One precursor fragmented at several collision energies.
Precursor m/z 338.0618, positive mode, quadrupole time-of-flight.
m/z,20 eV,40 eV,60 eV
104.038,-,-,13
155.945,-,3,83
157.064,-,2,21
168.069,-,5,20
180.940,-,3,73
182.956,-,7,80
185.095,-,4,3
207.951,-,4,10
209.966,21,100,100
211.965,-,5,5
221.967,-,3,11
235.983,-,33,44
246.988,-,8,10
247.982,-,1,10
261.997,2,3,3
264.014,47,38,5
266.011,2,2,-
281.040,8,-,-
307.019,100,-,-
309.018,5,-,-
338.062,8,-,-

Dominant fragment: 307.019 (C12H12BrN4O+) at low energy, 209.966 (C7H5BrN3+) at high energy.
What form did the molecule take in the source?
[M+H]+
Chemical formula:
C13H16BrN5O
Resolved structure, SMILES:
CNC(=O)NC1CCN(c2ncc(Br)cc2C#N)CC1
